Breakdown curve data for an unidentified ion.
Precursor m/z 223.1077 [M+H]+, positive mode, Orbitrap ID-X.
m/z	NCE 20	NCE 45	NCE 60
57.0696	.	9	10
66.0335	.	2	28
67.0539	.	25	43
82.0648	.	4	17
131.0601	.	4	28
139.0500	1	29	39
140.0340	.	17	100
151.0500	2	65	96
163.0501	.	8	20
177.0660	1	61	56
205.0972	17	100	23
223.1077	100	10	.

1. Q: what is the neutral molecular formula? C11H14N2O3
2. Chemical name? 2-[2-(hydroxymethyl)pyrrolidin-1-yl]pyridine-4-carboxylic acid
3. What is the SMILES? O=C(O)c1ccnc(N2CCCC2CO)c1
